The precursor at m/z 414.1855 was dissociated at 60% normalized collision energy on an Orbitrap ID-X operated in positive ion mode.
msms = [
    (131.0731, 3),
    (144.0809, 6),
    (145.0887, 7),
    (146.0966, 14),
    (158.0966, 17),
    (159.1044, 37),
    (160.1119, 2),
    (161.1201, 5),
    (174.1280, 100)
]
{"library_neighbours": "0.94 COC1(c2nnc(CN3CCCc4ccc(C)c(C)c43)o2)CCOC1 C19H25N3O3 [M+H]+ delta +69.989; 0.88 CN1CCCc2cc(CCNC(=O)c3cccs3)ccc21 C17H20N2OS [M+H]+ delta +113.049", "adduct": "[M+H]+", "neutral_mass": "413.1773", "candidate_formulas": "C18H30ClF2NO5 (+0.4 ppm), C17H22F3N7O2 (-1.2 ppm), C22H27N3O3S (+2.2 ppm), C20H29FNO5P (+3.6 ppm), C10H27F3N7O5P (+4.6 ppm); 60 CHNOPSFCl formulas within 5 ppm", "formula": "C22H27N3O3S", "precursor_ion": "C22H28N3O3S+", "fragments": "174.1280 C12H16N+; 159.1044 C11H13N+; 158.0966 C11H12N+; 146.0966 C10H12N+; 145.0887 C10H11N+", "smiles": "Cc1cc(C)c2c(c1)N(CC(=O)N1c3ccc(S(N)(=O)=O)cc3CC1C)CCC2"}
